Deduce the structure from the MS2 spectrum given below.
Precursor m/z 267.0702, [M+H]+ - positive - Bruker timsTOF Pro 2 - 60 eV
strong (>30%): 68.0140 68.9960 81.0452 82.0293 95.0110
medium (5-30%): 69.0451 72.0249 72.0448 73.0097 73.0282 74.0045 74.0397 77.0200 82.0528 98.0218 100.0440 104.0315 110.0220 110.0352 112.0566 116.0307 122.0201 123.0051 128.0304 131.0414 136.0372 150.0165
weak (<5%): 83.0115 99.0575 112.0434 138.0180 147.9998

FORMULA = C8H9F3N4O3
SMILES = OC(=O)CC(NC(=O)c1cn(C)nn1)C(F)(F)F
